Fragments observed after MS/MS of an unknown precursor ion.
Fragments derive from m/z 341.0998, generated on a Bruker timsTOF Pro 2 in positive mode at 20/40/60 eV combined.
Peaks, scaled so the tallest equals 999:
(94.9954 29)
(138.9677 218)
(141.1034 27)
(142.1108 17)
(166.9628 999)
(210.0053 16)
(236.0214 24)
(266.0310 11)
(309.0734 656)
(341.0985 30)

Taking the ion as [M+H]+, the neutral mass is 341.0998 - 1.0073 = 340.0925 Da.
Formula: C15H20N2O3S2, +2.9 ppm, RDBE 7 (one of 93 candidates at 10 ppm).
Product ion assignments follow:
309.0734 C14H17N2O2S2+, loss of methanol (CH4O)
166.9628 C7H3OS2+, loss of C8H18N2O2
138.9677 C6H3S2+, loss of C9H18N2O3
Suggested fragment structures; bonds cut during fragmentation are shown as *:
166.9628 *C(=O)c1cc2sccc2s1
138.9677 *c1cc2sccc2s1
Conclusion: 1-(2,2-dimethoxyethyl)-4-{thieno[3,2-b]thiophene-2-carbonyl}piperazine, C15H20N2O3S2, COC(CN1CCN(C(=O)c2cc3sccc3s2)CC1)OC.
